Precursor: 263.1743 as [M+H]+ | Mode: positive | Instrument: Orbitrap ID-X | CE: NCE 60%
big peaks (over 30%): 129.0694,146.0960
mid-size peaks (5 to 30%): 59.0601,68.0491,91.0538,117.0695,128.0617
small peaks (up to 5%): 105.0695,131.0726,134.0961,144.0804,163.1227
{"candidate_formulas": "C10H23ClN6 (-0.9 ppm), C8H19FN8O (+1.7 ppm), C15H22N2O2 (-4.2 ppm)", "formula": "C15H22N2O2", "precursor_ion": "C15H23N2O2+", "diagnostic_ions": "91.0538 = benzyl/tropylium", "groups": "secondary amine; carbamate; benzene ring; pyrrolidine", "smiles": "CC(C)(C)OC(=O)NC1CNCC1c1ccccc1"}
